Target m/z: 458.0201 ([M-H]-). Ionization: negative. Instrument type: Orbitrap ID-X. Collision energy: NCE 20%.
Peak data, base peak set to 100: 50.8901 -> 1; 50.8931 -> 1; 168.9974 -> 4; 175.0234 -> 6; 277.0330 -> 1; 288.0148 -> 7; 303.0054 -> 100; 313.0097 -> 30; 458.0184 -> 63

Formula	C18H11Cl2F4N5O
Fragments	303.0054 C11H4ClF4N4-; 175.0234 C5H2F3N4-; 168.9974 C7H3ClFN2-
Smiles	O=C(NC(=Nc1cc(C(F)(F)F)[nH]n1)Nc1cc(F)cc(Cl)c1)c1cccc(Cl)c1
Name	Parimifasor
